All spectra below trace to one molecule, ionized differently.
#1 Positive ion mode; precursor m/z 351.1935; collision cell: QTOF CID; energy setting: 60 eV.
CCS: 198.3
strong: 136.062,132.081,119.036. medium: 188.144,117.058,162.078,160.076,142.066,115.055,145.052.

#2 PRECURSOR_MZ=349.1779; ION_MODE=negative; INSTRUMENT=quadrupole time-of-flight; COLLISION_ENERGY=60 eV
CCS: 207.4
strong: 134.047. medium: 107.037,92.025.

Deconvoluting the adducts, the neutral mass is 350.1862 from 351.1935 as [M+H]+, 350.1852 from 349.1779 as [M-H]-.
Which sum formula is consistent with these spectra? C19H22N6O
Which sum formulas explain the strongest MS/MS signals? from the [M-H]- precursor, 134.047 C5H4N5-
Which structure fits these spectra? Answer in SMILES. CC(C(=O)Nc1ccc2c(c1)CCCCC2)n1cnc2c(N)ncnc21
